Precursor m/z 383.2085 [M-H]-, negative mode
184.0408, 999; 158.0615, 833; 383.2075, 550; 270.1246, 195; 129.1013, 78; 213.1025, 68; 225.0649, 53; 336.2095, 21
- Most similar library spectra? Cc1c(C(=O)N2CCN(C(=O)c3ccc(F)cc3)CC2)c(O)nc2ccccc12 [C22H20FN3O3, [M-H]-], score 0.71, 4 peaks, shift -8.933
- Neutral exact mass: 384.2161
- Proposed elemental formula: C21H28N4O3
- Looking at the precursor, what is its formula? C21H27N4O3-
- Key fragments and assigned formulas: 270.1246 C15H16N3O2-, 225.0649 C13H9N2O2-, 213.1025 C13H13N2O-, 184.0408 C11H6NO2-, 158.0615 C10H8NO-, 129.1013 C6H13N2O-
- What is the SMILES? CCC(C)NC(=O)CN1CCN(C(=O)c2c(O)nc3ccccc3c2C)CC1
- MS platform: Bruker timsTOF Pro 2
- Energy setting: 40 eV
- Collision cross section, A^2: 285.1
